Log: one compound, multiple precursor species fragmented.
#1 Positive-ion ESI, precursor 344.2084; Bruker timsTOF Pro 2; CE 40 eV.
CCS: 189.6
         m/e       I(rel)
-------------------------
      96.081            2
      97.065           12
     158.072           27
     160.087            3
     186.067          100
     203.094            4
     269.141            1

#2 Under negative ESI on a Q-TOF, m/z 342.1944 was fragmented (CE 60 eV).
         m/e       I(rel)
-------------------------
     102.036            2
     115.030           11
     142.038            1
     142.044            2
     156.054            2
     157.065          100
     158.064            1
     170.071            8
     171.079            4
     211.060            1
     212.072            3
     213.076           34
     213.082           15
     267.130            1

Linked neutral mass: 343.2011 from 344.2084 as [M+H]+; 343.2017 from 342.1944 as [M-H]-
formula	C18H25N5O2
fragments	from the [M+H]+ precursor, 203.094 C10H11N4O+, 186.067 C10H8N3O+, 158.072 C9H8N3+, 97.065 C6H9O+
smiles	Cc1nc(-c2cccc(C(=O)NCC3(N(C)C)CCOCC3)c2)n[nH]1
